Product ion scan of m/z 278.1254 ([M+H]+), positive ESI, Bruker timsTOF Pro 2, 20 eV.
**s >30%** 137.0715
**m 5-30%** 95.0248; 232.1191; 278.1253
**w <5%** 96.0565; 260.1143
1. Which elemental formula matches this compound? C12H15N5O3
2. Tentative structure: CC(C)n1ccc(C(=O)Nc2cnn(CC(=O)O)c2)n1
